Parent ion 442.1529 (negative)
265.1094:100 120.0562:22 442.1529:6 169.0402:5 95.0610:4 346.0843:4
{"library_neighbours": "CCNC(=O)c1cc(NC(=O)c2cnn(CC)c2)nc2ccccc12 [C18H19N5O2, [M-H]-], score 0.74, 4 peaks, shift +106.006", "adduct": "[M-H]-", "candidate_formulas": "C25H17N9 (-1.2 ppm), C24H21N5O4 (+1.9 ppm), C22H26N3O5P (-1.9 ppm), C16H22F5N5O4 (+2.2 ppm), C15H28Cl2FN7O3 (-2.9 ppm); 97 CHNOPSFCl formulas within 5 ppm", "formula": "C24H21N5O4", "smiles": "c1c(C)nn(-c2nc(-c3ccccc3)cc(=O)n2CC(=O)Nc2ccc3c(c2)OCO3)c1C", "instrument": "Orbitrap ID-X", "collision_energy": "NCE 15/20/60 merged"}
